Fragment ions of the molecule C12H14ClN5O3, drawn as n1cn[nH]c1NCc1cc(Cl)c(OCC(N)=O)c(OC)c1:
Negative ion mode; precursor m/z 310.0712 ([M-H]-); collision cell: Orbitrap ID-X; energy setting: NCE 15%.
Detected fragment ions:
82.0278;10 [C2H2N4-]
83.0355;94 [C2H3N4-]
95.0354;11 [C3H3N4-]
196.0156;21
250.0482;63 [C10H9ClN5O-]
253.0480;21 [C10H10ClN4O2-]
278.0431;72 [C11H9ClN5O2-]
310.0692;100 [C12H13ClN5O3-]
